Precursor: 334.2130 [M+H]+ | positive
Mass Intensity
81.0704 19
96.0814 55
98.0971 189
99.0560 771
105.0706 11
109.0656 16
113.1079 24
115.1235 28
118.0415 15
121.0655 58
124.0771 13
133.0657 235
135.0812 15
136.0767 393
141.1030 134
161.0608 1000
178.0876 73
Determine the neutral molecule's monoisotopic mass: 333.2052
Neutral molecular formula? C18H27N3O3
Structure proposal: COc1ccc(C(CC(=O)N2CCC(N)CC2C)NC(C)=O)cc1
Name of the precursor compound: N-[3-(4-amino-2-methylpiperidin-1-yl)-1-(4-methoxyphenyl)-3-oxopropyl]acetamide
Instrument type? Bruker timsTOF Pro 2
Which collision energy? 40 eV
Collision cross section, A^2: 184.3
